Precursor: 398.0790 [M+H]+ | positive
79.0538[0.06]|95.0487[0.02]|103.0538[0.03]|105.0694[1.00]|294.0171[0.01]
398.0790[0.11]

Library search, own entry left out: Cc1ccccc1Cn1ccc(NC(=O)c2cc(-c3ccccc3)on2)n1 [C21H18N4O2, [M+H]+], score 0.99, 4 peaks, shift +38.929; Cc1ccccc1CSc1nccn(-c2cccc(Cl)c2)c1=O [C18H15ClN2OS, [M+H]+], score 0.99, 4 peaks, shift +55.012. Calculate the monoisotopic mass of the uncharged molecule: 397.0719. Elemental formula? C20H16FN3OS2. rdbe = 14. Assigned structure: Nn1c(SCc2ccc(C)cc2)nc2cc(-c3ccc(F)cc3)sc2c1=O. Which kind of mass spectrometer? Orbitrap ID-X. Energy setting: NCE 15/20/60 merged.
